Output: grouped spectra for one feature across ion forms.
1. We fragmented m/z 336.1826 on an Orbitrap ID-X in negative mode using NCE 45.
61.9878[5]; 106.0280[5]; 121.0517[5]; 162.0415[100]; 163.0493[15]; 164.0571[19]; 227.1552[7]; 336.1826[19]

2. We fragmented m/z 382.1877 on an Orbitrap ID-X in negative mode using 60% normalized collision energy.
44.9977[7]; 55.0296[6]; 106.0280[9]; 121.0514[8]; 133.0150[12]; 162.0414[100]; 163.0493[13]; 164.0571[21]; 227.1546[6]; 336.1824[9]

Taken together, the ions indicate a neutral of 337.1899 from 336.1826 as [M-H]-; 337.1895 from 382.1877 as [M+HCOO]-.
FORMULA	C19H23N5O
FRAGMENTS	from the [M-H]- precursor, 164.0571 C6H6N5O-; 163.0493 C6H5N5O-; 162.0415 C6H4N5O-; 106.0280 C4H2N4-
SMILES	Cc1ccc(C2(CNc3nc4[nH]ncc4c(=O)[nH]3)CCCC2)c(C)c1
